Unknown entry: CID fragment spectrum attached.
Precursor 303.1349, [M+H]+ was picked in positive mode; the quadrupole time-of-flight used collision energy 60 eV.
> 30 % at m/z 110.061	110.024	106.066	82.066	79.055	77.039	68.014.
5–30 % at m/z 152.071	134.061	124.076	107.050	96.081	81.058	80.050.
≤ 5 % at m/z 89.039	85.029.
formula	C16H18N2O4
smiles	Cc1ccc(C(=O)O)cc1NC(=O)c1nc(C(C)C)oc1C
name	4-methyl-3-[5-methyl-2-(propan-2-yl)-1,3-oxazole-4-amido]benzoic acid
